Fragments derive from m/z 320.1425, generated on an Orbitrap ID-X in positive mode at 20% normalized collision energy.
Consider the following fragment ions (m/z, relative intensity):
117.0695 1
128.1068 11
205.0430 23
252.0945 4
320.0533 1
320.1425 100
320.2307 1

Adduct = [M+H]+
Neutral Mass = 319.1354
Formula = C16H21N3O2S
Smiles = C1Cc2sc3nc(CN4CCOC(C)C4C)[nH]c(=O)c3c2C1
